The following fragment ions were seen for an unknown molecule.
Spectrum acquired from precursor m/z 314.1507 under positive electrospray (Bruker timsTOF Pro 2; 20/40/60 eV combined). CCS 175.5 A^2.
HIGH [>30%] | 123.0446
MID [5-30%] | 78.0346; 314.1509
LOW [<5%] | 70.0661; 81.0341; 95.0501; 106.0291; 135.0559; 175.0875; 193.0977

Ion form [M+H]+; neutral M computed as 314.1507 - 1.0073 = 313.1434.
My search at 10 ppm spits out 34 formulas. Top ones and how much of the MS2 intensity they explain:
C10H19N9OS +0.3 ppm, 100%
C14H20FN3O4 -1.2 ppm, 100%
C17H19N3O3 +2.5 ppm, 100%
C15H24NO4P -2.8 ppm, 100%
Rather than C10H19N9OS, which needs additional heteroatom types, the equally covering C17H19N3O3 is selected (+2.5 ppm, RDBE 10).
Peak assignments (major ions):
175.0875 C10H11N2O+, loss of C7H9NO2
123.0446 C7H7O2+, loss of C10H13N3O
106.0291 C6H4NO+, loss of C11H16N2O2
81.0341 C5H5O+, loss of C12H15N3O2
78.0346 C5H4N+, loss of C12H16N2O3
Annotation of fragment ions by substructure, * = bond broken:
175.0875 *C1CCN(C(=O)c2ccccn2)C1
123.0446 *C(=O)c1cc(C)oc1C
106.0291 *C(=O)c1ccccn1
78.0346 *c1ccccn1
With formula C17H19N3O3, the structure that explains the spectrum is Cc1cc(C(=O)NC2CCN(C(=O)c3ccccn3)C2)c(C)o1.
